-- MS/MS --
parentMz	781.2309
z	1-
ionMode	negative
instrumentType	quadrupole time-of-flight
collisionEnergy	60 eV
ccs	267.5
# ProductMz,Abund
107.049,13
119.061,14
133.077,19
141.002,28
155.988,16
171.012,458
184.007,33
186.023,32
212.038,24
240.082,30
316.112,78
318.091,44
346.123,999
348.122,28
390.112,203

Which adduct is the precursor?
[2M-H]-
Neutral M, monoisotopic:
391.1202
Q: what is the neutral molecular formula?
C18H21N3O5S
Interpreted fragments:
346.123 C17H20N3O3S-, 184.007 C7H6NO3S-, 171.012 C7H7O3S-
What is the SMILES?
C1CN(S(=O)(=O)c2ccc(OC)cc2)CCN1Cc1ncccc1C(=O)O
